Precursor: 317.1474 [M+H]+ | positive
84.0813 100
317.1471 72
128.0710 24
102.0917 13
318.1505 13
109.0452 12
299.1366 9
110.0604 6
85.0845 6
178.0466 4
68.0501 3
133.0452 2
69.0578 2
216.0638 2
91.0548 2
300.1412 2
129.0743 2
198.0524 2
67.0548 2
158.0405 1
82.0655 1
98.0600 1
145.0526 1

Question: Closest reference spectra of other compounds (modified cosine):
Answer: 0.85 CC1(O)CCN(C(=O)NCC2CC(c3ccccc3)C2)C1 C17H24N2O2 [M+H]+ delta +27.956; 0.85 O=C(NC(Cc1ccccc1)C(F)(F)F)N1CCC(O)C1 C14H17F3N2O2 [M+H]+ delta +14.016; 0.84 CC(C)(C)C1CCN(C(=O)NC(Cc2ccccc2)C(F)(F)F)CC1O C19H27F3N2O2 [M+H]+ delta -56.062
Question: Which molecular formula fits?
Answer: C15H19F3N2O2
Question: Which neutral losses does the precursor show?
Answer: H2O (water) to 299.1366
Question: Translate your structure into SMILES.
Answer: CCC1(O)CN(C(=O)NC(Cc2ccccc2)C(F)(F)F)C1
Question: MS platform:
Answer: Bruker timsTOF Pro 2
Question: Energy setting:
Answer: 20/40/60 eV combined
Question: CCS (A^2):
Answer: 167.3
